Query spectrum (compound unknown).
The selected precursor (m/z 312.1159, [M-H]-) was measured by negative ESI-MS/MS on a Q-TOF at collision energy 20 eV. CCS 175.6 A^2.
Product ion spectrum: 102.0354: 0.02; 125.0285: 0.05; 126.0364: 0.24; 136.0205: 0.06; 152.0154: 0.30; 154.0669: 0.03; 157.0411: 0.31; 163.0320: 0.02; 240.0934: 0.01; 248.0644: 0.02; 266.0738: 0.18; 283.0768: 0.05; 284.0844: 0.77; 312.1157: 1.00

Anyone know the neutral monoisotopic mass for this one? 313.1227. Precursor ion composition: C17H15FN3O2-. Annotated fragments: 284.0844 C15H11FN3O2-; 266.0738 C15H9FN3O-; 157.0411 C9H5N2O-; 152.0154 C7H3FNO2-; 126.0364 C6H5FNO-. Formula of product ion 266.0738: C15H9FN3O-. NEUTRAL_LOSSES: C2H4 (ethylene) to 284.0844; C2H6O (ethanol) to 266.0738. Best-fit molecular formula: C17H16FN3O2. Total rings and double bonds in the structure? 11. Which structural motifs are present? amide, aniline nitrogen, nitrile, benzene ring, aryl fluoride. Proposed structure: CCOc1cc(F)ccc1NC(=O)CNc1ccc(C#N)cc1.
